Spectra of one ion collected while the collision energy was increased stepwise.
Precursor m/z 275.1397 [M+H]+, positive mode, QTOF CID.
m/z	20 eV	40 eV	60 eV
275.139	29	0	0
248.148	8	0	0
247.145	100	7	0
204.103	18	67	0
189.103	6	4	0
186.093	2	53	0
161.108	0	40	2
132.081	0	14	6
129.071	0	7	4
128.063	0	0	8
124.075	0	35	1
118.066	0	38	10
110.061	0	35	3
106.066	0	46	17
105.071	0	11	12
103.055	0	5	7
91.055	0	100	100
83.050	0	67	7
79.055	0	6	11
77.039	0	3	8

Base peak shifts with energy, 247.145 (C14H19N2O2+) first, then 91.055 (C7H7+) at the top of the ramp.
- So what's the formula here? C15H18N2O3
- Structure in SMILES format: O=C1NCCN(CC2(C(=O)O)CC2)C1c1ccccc1
